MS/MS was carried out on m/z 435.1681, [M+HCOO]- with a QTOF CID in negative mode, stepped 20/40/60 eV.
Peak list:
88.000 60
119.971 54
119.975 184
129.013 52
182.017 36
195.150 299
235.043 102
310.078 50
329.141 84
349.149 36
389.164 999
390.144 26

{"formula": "C17H25F3N4OS", "smiles": "CC1CCC(NC(=O)CN2CCN(c3ncc(C(F)(F)F)s3)CC2)CC1"}
